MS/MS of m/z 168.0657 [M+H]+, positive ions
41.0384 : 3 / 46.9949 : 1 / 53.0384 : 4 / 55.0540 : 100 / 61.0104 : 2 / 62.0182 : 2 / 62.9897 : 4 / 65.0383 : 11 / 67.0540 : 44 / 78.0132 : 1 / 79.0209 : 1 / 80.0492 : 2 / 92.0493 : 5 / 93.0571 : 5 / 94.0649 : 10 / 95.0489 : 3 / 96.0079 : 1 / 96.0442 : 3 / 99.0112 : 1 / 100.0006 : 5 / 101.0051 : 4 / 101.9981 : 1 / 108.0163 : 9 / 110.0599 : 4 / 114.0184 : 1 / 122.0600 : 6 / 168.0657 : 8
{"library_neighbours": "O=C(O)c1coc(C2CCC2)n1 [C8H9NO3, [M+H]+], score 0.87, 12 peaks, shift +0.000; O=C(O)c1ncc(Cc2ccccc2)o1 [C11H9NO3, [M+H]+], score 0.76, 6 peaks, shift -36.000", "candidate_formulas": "C8H9NO3 (+1.1 ppm), C6H11F2NS (+2.4 ppm)", "formula": "C8H9NO3", "fragments": "122.0600 C7H8NO+, 94.0649 C6H8N+, 93.0571 C6H7N+, 92.0493 C6H6N+, 55.0540 C4H7+", "rdbe": "5", "groups": "carboxylic acid", "smiles": "O=C(O)c1coc(CC2CC2)n1", "instrument": "Orbitrap ID-X", "collision_energy": "NCE 45"}
